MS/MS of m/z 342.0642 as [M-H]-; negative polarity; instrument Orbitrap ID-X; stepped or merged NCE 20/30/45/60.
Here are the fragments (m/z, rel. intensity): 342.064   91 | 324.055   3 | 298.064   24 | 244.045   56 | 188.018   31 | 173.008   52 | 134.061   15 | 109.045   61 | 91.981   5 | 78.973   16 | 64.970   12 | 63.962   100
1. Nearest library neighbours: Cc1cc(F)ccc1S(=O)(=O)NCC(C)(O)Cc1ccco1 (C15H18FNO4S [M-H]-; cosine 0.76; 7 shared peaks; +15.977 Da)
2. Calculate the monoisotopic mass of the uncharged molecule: 343.0712
3. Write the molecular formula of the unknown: C15H18FNO3S2
4. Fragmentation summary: 244.045 C10H11FNO3S-, 109.045 C7H6F-, 63.962 O2S-
5. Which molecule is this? 1-(3-fluorophenyl)-N-{2-hydroxy-2-[(thiophen-3-yl)methyl]propyl}methanesulfonamide
6. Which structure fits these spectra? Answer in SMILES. CC(O)(CNS(=O)(=O)Cc1cccc(F)c1)Cc1ccsc1
